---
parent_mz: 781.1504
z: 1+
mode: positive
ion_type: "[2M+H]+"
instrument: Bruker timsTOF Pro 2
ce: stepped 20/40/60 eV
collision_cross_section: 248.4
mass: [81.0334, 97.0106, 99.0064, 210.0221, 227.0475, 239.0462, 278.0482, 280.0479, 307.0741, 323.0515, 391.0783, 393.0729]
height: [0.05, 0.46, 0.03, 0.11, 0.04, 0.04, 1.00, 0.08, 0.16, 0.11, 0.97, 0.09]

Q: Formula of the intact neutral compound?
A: C18H18N2O4S2
Q: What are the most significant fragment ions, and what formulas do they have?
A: 391.0783 C18H19N2O4S2+; 278.0482 C13H12NO4S+; 227.0475 C9H11N2O3S+; 210.0221 C9H8NO3S+; 97.0106 C5H5S+; 81.0334 C5H5O+
Q: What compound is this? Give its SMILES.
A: Cc1ccc(S(=O)(=O)NCc2ccco2)cc1C(=O)NCc1cccs1
